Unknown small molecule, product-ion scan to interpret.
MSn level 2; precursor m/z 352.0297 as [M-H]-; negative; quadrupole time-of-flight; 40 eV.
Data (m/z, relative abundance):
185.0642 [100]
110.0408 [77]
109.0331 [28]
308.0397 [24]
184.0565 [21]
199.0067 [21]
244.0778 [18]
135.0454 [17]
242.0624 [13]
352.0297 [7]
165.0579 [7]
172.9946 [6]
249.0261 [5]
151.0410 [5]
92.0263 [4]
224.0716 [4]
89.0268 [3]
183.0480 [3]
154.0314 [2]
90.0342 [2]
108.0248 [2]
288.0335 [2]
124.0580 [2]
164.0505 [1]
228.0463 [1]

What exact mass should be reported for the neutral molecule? 353.0369. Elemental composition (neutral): C15H12FNO6S. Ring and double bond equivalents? 10. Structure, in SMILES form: COC(=O)c1cccc(S(=O)(=O)Nc2ccc(F)c(C(=O)O)c2)c1.
